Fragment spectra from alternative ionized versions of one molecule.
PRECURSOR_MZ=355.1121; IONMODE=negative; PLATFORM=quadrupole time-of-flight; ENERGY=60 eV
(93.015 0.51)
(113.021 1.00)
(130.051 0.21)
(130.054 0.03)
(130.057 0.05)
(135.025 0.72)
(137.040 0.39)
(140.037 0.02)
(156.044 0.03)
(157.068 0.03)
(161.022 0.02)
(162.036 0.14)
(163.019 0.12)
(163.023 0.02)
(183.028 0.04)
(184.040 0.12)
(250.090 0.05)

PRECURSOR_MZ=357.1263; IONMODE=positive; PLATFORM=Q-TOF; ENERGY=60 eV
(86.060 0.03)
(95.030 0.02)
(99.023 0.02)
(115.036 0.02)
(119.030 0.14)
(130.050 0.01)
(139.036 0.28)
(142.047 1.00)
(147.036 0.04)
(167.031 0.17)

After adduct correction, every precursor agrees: 356.1194 from 355.1121 as [M-H]-; 356.1190 from 357.1263 as [M+H]+.
{"formula": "C16H18F2N2O5", "fragments": "from the [M-H]- precursor, 184.040 C11H6NO2-; 162.036 C9H5FNO-; 130.051 C5H8NO3-; 113.021 C6H3F2-; 93.015 C6H2F-", "smiles": "CC(=O)NC(CC(=O)N1CCOCC1C(=O)O)c1c(F)cccc1F"}
